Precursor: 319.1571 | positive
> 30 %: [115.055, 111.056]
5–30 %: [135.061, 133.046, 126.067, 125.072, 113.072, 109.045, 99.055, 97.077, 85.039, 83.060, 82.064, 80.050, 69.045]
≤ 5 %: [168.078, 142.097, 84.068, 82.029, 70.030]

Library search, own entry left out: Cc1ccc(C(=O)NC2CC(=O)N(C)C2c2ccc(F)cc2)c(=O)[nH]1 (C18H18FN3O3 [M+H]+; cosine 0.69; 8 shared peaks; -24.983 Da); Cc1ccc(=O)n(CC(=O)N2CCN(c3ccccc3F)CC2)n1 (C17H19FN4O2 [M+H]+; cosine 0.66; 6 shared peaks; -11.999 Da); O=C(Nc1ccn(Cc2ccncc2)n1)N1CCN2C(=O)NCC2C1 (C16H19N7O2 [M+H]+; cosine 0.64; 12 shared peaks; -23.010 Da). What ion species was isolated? [M+H]+. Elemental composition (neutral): C16H19FN4O2. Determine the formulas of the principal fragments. 111.056 C5H7N2O+, 99.055 C4H7N2O+, 85.039 C3H5N2O+, 83.060 C4H7N2+, 69.045 C3H5N2+. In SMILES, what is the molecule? O=C(NC1CC1c1ccc(F)cc1)N1CCN2C(=O)NCC2C1. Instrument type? Bruker timsTOF Pro 2. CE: 60 eV. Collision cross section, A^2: 173.7.
